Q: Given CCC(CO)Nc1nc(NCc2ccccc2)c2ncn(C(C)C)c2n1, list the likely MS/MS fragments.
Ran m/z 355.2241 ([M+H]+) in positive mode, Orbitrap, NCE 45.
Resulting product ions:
mz,intensity,formula
91.0540,999,C7H7+
150.0649,42,
191.1043,42,C8H11N6+
192.1120,151,
205.1198,55,C9H13N6+
233.1514,579,C11H17N6+
234.1593,41,
241.1202,305,C12H13N6+
283.1676,222,C15H19N6+
295.1676,40,C16H19N6+
313.1783,67,C16H21N6O+
355.2253,82,C19H27N6O+
